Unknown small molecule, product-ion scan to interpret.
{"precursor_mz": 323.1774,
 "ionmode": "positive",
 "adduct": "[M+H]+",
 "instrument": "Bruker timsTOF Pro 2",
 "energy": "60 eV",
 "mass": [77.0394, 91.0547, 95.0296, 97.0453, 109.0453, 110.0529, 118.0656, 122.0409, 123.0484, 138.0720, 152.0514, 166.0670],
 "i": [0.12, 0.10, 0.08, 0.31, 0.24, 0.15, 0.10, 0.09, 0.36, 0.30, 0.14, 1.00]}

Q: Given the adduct [M+H]+, what is the neutral mass? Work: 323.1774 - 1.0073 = 322.1701 Da.
There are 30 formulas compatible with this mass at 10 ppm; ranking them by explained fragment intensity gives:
C17H23FN2O3 +2.6 ppm, 96%
C15H20F2N6 -5.1 ppm, 58%
C11H24FN6O2P +5.8 ppm, 58%
Final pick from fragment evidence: C17H23FN2O3, at +2.6 ppm, RDBE 7.
How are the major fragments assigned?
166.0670 C9H9FNO+, loss of C8H15NO2
138.0720 C8H9FN+, loss of C9H15NO3
123.0484 C7H6FN+, loss of C10H18NO3
109.0453 C7H6F+, loss of C10H18N2O3; fluorobenzyl
97.0453 C6H6F+, loss of C11H18N2O3
Observed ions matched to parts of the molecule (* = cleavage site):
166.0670 *C(=O)c1ccc(N(C)C)cc1F
138.0720 *c1ccc(N(C)C)cc1F
97.0453 *c1ccc(*)c(F)c1
Our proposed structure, CN(C)c1ccc(C(=O)NC2(CC(=O)O)CCCCC2)c(F)c1, matches the formula C17H23FN2O3.
